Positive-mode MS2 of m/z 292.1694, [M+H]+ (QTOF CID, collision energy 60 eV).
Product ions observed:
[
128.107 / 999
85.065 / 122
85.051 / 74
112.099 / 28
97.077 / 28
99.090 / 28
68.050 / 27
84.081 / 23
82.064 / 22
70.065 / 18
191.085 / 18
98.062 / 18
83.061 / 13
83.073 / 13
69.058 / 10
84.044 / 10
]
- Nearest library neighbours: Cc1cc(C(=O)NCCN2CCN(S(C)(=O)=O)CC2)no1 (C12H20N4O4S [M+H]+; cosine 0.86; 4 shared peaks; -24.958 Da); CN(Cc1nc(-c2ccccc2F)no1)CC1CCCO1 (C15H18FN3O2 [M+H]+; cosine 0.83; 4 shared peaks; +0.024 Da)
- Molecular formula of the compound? C12H25N3O3S
- Major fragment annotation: 128.107 C7H14NO+; 85.065 C5H9O+; 85.051 C4H7NO+
- Neutral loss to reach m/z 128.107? C5H12N2O2S
- Common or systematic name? N-[2-(4-methanesulfonylpiperazin-1-yl)ethyl]pentanamide
- Assigned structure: CCCCC(=O)NCCN1CCN(S(C)(=O)=O)CC1
